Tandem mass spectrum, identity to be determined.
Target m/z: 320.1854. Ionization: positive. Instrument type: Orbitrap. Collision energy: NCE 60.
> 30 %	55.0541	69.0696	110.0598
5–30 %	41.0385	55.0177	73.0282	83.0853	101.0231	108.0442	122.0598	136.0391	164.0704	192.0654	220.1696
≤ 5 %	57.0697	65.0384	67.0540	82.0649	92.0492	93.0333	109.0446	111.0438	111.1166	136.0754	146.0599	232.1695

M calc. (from [M+H]+): 320.1854 - 1.0073 = 319.1781 Da
Formula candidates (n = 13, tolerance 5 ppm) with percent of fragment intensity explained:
C16H27F2NOS -0.1 ppm, 87%
C18H25NO4 -0.7 ppm, 99%
C12H26N5O3P +2.5 ppm, 83%
C11H25N7O2S -2.9 ppm, 83%
C11H22FN7O3 +4.1 ppm, 80%
Anyone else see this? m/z 164.0704 fits C9H10NO2+ from C18H25NO4 but nothing from C16H27F2NOS.
Preferred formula C18H25NO4 -- -0.7 ppm, RDBE 7, strongest fragment support.
Here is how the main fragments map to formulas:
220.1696 C14H22NO+, loss of C4H4O3
192.0654 C10H10NO3+, loss of C8H16O
164.0704 C9H10NO2+, loss of C9H16O2
136.0391 C7H6NO2+, loss of C11H20O2
110.0598 C6H8NO+, loss of C12H18O3
108.0442 C6H6NO+, loss of C12H20O3
69.0696 C5H9+, loss of C13H17NO4
55.0541 C4H7+, loss of C14H19NO4
55.0177 C3H3O+, loss of C15H23NO3
Structural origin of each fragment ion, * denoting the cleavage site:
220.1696 *Nc1ccc(OCCC2CCCCC2)cc1
192.0654 *c1ccc(NC(=O)CCC(=O)O)cc1
136.0391 *Oc1ccc(NC(*)=O)cc1
110.0598 *Nc1ccc(O*)cc1
Best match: O=C(O)CCC(=O)Nc1ccc(OCCC2CCCCC2)cc1 [C18H25NO4]
